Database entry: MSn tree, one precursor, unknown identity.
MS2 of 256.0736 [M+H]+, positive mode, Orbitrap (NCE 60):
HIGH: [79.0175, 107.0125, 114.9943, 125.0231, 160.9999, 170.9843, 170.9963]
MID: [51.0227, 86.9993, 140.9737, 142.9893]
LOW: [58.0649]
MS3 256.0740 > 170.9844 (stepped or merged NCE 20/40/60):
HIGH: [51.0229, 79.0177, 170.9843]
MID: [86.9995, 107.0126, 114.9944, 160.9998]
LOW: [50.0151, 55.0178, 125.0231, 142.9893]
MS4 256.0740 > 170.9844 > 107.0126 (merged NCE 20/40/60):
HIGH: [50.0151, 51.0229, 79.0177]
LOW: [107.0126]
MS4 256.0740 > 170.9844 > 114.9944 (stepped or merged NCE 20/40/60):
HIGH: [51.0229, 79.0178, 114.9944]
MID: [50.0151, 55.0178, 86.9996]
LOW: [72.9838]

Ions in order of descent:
C12H15ClNO3+ -(C5H11N)-> C7H4ClO3+ -(CHClO)-> C6H3O2+
C12H15ClNO3+ -(C5H11N)-> C7H4ClO3+ -(C2O2)-> C5H4ClO+
formula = C12H14ClNO3
smiles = CCOc1cc(C(=O)NC2CC2)cc(Cl)c1O
